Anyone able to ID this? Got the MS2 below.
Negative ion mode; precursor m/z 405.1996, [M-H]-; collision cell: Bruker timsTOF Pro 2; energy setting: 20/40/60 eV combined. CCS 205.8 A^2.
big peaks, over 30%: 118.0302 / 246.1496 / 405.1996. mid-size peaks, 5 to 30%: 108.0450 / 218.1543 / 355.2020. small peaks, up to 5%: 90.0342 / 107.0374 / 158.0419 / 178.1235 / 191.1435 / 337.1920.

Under [M-H]-, neutral M equals 405.1996 + 1.0073 = 406.2069 Da.
Candidates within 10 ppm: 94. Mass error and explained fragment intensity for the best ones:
C22H28F2N2O3 +0.2 ppm, 100%
C19H29F3N2O4 -2.6 ppm, 100%
C15H25F3N8O2 +4.0 ppm, 100%
NOTE: C22H28F2N2O3 and C19H29F3N2O4 tie on coverage -> reporting C22H28F2N2O3 (+0.2 ppm, RDBE 9)
MS2 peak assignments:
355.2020 C21H27N2O3-, loss of CF2
246.1496 C15H20NO2-, loss of C7H7F2NO
218.1543 C14H20NO-, loss of C8H7F2NO2
118.0302 C7H4NO-, loss of C15H23F2NO2
108.0450 C6H6NO-, loss of C16H21F2NO2
Annotated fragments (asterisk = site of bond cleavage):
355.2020 *Oc1ccccc1NC(=O)CCCNC(=O)C12CC3CC(CC(C3)C1)C2
246.1496 *C(=O)CCCNC(=O)C12CC3CC(CC(C3)C1)C2
218.1543 *CCCNC(=O)C12CC3CC(CC(C3)C1)C2
118.0302 *C(=O)Nc1ccccc1*
Candidate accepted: O=C(CCCNC(=O)C12CC3CC(CC(C3)C1)C2)Nc1ccccc1OC(F)F, C22H28F2N2O3.
